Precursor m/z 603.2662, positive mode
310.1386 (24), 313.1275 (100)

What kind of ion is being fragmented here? [2M+Na]+. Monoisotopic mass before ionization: 290.1379. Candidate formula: C14H18N4O3. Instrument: Bruker timsTOF Pro 2. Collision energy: 60 eV. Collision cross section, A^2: 222.6.
